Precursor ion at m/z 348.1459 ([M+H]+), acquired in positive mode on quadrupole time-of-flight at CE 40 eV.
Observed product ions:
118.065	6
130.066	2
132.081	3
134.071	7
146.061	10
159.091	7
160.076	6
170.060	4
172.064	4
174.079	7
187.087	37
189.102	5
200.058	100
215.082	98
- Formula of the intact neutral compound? C19H17N5O2
- Deduced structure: COc1ccccc1-c1nn(C)cc1C(=O)Nc1cccc2cn[nH]c12
